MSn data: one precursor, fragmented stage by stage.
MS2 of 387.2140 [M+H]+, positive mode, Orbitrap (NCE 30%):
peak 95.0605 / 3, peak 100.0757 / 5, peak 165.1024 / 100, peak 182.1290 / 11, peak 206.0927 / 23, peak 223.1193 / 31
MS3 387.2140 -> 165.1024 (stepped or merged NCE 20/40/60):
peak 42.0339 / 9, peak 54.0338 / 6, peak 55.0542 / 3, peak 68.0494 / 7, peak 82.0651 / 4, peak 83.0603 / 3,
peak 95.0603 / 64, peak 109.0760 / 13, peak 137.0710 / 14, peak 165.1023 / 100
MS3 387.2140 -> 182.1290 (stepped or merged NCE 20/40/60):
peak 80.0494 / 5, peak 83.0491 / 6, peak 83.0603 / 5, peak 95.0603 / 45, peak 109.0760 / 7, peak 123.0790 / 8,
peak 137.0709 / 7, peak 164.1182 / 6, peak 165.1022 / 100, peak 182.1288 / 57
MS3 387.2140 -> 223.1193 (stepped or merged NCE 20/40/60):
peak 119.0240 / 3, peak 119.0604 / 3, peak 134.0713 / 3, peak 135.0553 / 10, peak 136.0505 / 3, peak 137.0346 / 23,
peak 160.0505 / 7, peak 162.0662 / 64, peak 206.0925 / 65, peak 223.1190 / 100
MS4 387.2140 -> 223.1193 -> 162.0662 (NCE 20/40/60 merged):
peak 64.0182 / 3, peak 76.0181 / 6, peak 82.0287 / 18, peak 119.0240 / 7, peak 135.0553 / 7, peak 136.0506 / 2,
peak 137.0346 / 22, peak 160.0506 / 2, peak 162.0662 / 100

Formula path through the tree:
C19H27N6O3+ -(C10H14N4O2)-> C9H13N2O+
C19H27N6O3+ -(C10H11N3O2)-> C9H16N3O+
C19H27N6O3+ -(C9H12N2O)-> C10H15N4O2+ -(C2H7NO)-> C8H8N3O+
FORMULA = C19H26N6O3
SMILES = Cn1cc(C2OCCCC2NC(=O)Nc2ccc(N3CCOCC3)nc2)cn1
